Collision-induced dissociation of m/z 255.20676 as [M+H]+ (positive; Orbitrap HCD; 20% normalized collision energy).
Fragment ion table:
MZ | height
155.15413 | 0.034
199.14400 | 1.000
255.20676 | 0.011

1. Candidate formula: C14H26N2O2
2. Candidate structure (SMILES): C1CN(C(=O)OC(C)(C)C)CCC12CCCNC2
